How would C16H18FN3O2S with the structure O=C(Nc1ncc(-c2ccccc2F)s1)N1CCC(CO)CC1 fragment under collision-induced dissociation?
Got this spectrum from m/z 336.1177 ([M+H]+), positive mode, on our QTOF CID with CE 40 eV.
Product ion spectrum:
mz,intensity
69.0703,4
79.0548,7
81.0704,19
82.0658,2
95.0499,2
96.0814,2
98.0968,9
99.0809,9
106.0657,2
109.0452,6
112.0764,3
116.1074,23
124.0760,4
134.0403,5
142.0867,19
153.0174,14
195.0391,5
221.0184,100
Ion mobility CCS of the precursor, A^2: 182.4
